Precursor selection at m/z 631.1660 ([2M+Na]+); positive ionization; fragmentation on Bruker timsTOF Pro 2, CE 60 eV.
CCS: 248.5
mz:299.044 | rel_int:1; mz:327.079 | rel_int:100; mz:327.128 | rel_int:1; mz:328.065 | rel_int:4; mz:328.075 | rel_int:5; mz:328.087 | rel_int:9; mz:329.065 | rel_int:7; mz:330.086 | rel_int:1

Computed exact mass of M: 304.0882
Molecular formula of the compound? C15H16N2O3S
Precursor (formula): C30H32N4NaO6S2+
